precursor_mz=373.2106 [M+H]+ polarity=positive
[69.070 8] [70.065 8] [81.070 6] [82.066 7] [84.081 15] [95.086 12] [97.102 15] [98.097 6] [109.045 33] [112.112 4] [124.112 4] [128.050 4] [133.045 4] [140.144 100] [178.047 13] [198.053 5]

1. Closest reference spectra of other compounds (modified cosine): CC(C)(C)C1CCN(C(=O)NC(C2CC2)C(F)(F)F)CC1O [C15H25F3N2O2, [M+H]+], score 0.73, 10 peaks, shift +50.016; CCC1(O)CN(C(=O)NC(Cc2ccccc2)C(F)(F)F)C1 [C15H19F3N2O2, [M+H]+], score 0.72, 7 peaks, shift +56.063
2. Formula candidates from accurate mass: C14H33FN4O2S2 (+1.1 ppm), C19H27F3N2O2 (+2.3 ppm), C15H34Cl2N4O2 (-6.9 ppm); 57 CHNOPSFCl formulas within 10 ppm
3. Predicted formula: C19H27F3N2O2
4. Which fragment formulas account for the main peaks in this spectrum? 178.047 C7H7F3NO+, 140.144 C9H18N+, 97.102 C7H13+, 95.086 C7H11+, 84.081 C5H10N+, 82.066 C5H8N+, 70.065 C4H8N+, 69.070 C5H9+
5. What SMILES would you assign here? CC(C)(C)C1CCN(C(=O)NC(Cc2ccccc2)C(F)(F)F)CC1O
6. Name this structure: 4-tert-butyl-3-hydroxy-N-(1,1,1-trifluoro-3-phenylpropan-2-yl)piperidine-1-carboxamide
7. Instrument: Bruker timsTOF Pro 2
8. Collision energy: 60 eV
9. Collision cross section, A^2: 179.2
